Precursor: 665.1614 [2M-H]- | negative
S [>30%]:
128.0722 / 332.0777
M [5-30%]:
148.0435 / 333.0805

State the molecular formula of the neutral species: C14H17F2NO4S. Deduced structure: O=C(O)C1CCCN(S(=O)(=O)CCc2c(F)cccc2F)C1. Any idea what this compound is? 1-[2-(2,6-difluorophenyl)ethanesulfonyl]piperidine-3-carboxylic acid. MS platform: Bruker timsTOF Pro 2. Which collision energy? 20/40/60 eV combined. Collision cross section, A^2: 227.7.
